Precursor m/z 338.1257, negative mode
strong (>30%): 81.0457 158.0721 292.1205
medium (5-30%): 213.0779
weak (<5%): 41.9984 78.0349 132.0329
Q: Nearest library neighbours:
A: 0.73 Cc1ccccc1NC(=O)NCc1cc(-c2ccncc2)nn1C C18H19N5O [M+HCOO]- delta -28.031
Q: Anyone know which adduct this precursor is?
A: [M+HCOO]-
Q: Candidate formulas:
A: C8H16F5N5O (0.0 ppm), C12H20FNO6 (+0.1 ppm), C16H15N5O (-0.6 ppm), C13H16FN5O2 (-4.5 ppm), C13H21F2NO2S (+4.7 ppm); 12 CHNOPSFCl formulas within 5 ppm
Q: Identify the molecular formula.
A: C16H15N5O
Q: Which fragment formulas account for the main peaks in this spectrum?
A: 292.1205 C16H14N5O-; 213.0779 C11H9N4O-; 158.0721 C9H8N3-; 132.0329 C7H4N2O-; 81.0457 C4H5N2-; 78.0349 C5H4N-; 41.9984 CNO-
Q: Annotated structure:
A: C(=O)(NCc1ccc(-n2ccnc2C)nc1)c1cccnc1
Q: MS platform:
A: Orbitrap ID-X, MSn scans merged into one pseudo-MS2
Q: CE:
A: merged NCE 15/20/40/60
